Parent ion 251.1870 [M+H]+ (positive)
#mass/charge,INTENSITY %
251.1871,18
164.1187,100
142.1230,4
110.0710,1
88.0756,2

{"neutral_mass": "250.1794", "candidate_formulas": "C13H22N4O (+1.4 ppm), C10H23FN4O2 (-3.1 ppm), C11H27N2O2P (-5.2 ppm), C12H27ClN2O (-5.9 ppm), C12H26O5 (+6.8 ppm)", "formula": "C13H22N4O", "fragments": "164.1187 C9H14N3+; 142.1230 C8H16NO+", "neutral_losses": "C4H9NO (morpholine) to 164.1187", "rdbe": "5", "groups": "tertiary amine; morpholine; pyrimidine", "smiles": "C(Nc1ncc(C)cn1)C(C)(C)N1CCOCC1", "name": "5-methyl-N-[2-methyl-2-(morpholin-4-yl)propyl]pyrimidin-2-amine", "instrument": "Bruker timsTOF Pro 2", "collision_energy": "20 eV", "ccs": "155.6"}
